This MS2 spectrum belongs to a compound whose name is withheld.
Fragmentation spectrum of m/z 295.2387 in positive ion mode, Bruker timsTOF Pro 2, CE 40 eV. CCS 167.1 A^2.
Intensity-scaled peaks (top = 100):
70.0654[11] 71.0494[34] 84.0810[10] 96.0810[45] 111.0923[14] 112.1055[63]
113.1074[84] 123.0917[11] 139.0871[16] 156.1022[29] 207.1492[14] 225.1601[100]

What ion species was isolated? [M+H]+
What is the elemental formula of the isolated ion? C17H31N2O2+
Fragment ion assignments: 225.1601 C12H21N2O2+, 113.1074 C6H13N2+, 96.0810 C6H10N+
Formula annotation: C17H30N2O2
From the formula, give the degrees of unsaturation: 4
Compound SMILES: O=C(CC1CCCO1)N1CC(N2CCCC2)CC1C(C)C
